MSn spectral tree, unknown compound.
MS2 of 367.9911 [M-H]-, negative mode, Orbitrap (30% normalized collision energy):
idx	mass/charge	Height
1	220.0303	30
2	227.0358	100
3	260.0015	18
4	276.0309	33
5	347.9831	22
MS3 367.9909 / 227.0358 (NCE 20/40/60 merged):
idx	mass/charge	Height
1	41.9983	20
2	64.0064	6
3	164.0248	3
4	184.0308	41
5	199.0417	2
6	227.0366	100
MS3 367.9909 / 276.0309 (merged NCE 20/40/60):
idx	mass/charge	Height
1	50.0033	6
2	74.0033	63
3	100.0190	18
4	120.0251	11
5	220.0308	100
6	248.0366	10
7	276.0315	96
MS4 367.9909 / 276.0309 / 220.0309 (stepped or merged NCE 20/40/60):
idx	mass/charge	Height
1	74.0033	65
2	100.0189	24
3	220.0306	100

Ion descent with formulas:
C14H6Cl2F2N5O-, minus Cl2FH3 gives C14H3FN5O-, minus CN2O gives C13H3FN3-
Formula: C14H7Cl2F2N5O
SMILES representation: c1nc(Nc2c(F)cccc2F)cc(-n2ncc(Cl)c(Cl)c2=O)n1
